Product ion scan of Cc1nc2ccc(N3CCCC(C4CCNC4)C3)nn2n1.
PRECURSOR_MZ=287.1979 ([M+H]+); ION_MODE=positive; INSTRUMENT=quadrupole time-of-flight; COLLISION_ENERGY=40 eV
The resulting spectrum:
tall, >30%	162.078; 287.199; 176.094
medium, 5-30%	138.128; 150.078; 135.067; 258.172; 202.109; 216.125; 109.102; 110.097; 188.094; 228.126; 242.141; 96.082
short, <5%	244.156; 95.086; 93.071; 82.066; 79.055
